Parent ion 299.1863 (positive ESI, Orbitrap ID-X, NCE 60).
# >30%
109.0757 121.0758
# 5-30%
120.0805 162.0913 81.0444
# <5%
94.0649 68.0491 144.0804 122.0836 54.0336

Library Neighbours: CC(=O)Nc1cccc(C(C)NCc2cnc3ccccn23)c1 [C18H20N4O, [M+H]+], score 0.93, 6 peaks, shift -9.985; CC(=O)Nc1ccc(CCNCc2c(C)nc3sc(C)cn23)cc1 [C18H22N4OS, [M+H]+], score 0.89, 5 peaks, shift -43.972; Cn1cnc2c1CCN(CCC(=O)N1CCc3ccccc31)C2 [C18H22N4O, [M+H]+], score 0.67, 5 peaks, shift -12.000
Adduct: [M+H]+
Candidate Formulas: C13H27FO6 (-0.5 ppm), C17H22N4O (-1.1 ppm), C14H28F2O2S (+4.1 ppm), C14H23FN4O2 (-5.0 ppm); 10 CHNOPSFCl formulas within 5 ppm
Formula: C17H22N4O
Groups: amide; secondary amine; benzene ring; imidazole
Smiles: CC(=O)Nc1cccc(C(C)NCc2cnc3n2CCC3)c1
